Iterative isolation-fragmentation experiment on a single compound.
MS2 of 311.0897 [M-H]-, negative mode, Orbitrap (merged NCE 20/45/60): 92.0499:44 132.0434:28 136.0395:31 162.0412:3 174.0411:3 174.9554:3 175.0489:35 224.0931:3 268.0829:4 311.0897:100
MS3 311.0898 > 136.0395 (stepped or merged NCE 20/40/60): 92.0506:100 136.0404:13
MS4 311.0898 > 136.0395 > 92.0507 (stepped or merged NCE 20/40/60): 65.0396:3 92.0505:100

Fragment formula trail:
C14H11N6O3- -(C7H5N5O)-> C7H6NO2- -(CO2)-> C6H6N-
Q: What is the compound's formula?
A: C14H12N6O3
Q: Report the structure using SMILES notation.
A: c1cc(C(=O)O)ccc1NCc1cnc2[nH]c(N)nc(=O)c2n1
